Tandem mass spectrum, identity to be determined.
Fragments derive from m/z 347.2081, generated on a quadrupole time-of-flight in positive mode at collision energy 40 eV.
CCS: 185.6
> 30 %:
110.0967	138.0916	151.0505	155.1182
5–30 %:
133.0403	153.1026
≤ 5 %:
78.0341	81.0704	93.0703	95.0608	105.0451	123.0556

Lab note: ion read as [M+H]+, so M = 347.2081 - 1.0073 = 346.2008 Da.
Of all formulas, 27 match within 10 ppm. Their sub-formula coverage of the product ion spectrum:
C18H26N4O3 +1.0 ppm, 100%
C12H27N8O2P +3.9 ppm, 100%
C11H23FN10O2 +5.4 ppm, 98%
Tie-break: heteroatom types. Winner C18H26N4O3 (+1.0 ppm, RDBE 8); runner-up C12H27N8O2P needs more element kinds.
MS2 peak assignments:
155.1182 C8H15N2O+, loss of C10H12N2O2
151.0505 C7H7N2O2+, loss of C11H20N2O
138.0916 C8H12NO+, loss of C10H15N3O2
133.0403 C7H5N2O+, loss of C11H22N2O2
110.0967 C7H12N+, loss of C11H15N3O3
The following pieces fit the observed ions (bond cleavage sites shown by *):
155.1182 *N1CC2CCCC2(C(N)=O)C1
151.0505 *Oc1ncc(C)cc1NC(*)=O
133.0403 *C(=O)Nc1cc(C)cnc1*
110.0967 *N1CC2CCCC2(*)C1
Answer: C18H26N4O3, C(=O)(Nc1cc(C)cnc1OC(C)C)N1CC2CCCC2(C(N)=O)C1
